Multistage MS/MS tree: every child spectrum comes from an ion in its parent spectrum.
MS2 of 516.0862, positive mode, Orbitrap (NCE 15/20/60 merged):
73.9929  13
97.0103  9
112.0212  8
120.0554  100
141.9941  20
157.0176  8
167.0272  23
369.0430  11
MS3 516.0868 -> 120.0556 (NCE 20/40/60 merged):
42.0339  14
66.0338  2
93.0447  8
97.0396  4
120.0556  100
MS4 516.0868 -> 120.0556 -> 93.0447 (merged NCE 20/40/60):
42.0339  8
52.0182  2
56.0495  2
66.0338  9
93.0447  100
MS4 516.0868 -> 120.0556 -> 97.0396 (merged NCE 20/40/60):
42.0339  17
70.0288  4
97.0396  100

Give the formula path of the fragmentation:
C19H18N9O5S2+ -(C13H12N6O5S2)-> C6H6N3+ -(CHN)-> C5H5N2+
Q: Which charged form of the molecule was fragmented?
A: [M]+
Q: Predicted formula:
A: C19H18N9O5S2+
Q: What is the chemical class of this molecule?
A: Organoheterocyclic compounds > Lactams > Beta lactams
Q: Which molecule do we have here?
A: Cefozopran
Q: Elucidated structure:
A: CON=C(C(=O)NC1C(=O)N2C(C(=O)O)=C(C[n+]3ccn4ncccc43)CSC12)c1nsc(N)n1
